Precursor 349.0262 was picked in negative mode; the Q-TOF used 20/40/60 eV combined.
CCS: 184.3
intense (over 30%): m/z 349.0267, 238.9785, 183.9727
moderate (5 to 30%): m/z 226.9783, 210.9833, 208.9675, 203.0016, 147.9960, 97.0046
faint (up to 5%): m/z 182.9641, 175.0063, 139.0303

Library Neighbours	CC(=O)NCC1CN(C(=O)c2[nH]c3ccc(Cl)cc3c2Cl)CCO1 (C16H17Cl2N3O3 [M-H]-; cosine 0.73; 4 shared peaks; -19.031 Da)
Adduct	[M-H]-
Neutral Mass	350.0337
Candidate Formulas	C15H12Cl2N4O2 (-0.7 ppm), C9H16ClFN2O7S (-4.6 ppm), C13H13ClF2N2O3S (+8.9 ppm), C11H10N8O2S2 (-9.5 ppm); 140 CHNOPSFCl formulas within 10 ppm
Formula	C15H12Cl2N4O2
Precursor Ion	C15H11Cl2N4O2-
Fragments	238.9785 C10H5Cl2N2O-, 226.9783 C9H5Cl2N2O-, 203.0016 C10H4ClN2O-, 183.9727 C8H4Cl2N-, 147.9960 C8H3ClN-
Name	3,5-dichloro-N-[(3-cyclopropyl-1,2,4-oxadiazol-5-yl)methyl]-1H-indole-2-carboxamide
Smiles	[nH]1c(C(=O)NCc2nc(C3CC3)no2)c(Cl)c2cc(Cl)ccc12
